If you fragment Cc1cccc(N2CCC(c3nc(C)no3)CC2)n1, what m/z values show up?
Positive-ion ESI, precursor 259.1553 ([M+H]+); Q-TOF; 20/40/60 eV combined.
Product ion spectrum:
Big peaks (30-100%)	259.156 [C14H19N4O+], 121.077 [C7H9N2+]
Mid-size peaks (5-30%)	92.050 [C6H6N+], 203.119, 147.093 [C9H11N2+], 175.124 [C11H15N2+], 173.108 [C11H13N2+]
Ion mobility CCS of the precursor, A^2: 161.8
